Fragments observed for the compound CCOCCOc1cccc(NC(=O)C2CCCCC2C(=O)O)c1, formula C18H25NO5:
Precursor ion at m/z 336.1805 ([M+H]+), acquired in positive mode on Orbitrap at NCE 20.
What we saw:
182.118 (100) (C10H16NO2+)
318.170 (100) (C18H24NO4+)
155.070 (12) (C8H11O3+)
110.060 (7) (C6H8NO+)
73.065 (7) (C4H9O+)
136.076 (5) (C8H10NO+)
290.175 (5) (C17H24NO3+)
109.065 (3) (C7H9O+)
45.033 (3) (C2H5O+)
127.075 (3) (C7H11O2+)
81.070 (2) (C6H9+)
